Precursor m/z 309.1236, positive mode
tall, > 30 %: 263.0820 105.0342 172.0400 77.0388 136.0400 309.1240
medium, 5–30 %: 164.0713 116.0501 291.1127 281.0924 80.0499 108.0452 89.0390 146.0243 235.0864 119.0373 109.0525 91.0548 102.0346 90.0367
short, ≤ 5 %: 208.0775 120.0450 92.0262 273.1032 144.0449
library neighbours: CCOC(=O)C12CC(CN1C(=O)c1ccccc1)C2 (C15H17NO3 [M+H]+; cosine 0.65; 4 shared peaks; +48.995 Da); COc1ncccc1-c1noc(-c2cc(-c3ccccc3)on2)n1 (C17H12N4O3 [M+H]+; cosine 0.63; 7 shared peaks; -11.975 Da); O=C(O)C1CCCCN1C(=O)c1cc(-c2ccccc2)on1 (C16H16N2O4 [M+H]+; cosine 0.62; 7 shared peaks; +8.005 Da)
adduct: [M+H]+
candidate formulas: C11H21F4O3P (-0.4 ppm), C18H16N2O3 (+0.8 ppm), C13H17ClN6O (+3.5 ppm), C8H17ClF4N6 (+7.8 ppm); 43 CHNOPSFCl formulas within 10 ppm
formula: C18H16N2O3
fragments: 263.0820 C16H11N2O2+; 172.0400 C10H6NO2+; 136.0400 C7H6NO2+; 105.0342 C7H5O+; 77.0388 C6H5+
diagnostic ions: 77.0388 = phenyl
rdbe: 12
smiles: n1oc(-c2ccccc2)cc1C(=O)Nc1ccccc1OCC
instrument: Bruker timsTOF Pro 2
collision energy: stepped 20/40/60 eV
ccs: 172.9
